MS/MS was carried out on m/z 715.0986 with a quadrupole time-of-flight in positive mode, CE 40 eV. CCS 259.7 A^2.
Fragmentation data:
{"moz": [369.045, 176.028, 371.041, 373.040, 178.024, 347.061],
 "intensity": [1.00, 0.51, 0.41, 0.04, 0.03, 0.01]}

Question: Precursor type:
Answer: [2M+Na]+
Question: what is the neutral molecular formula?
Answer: C17H15ClN2O2S
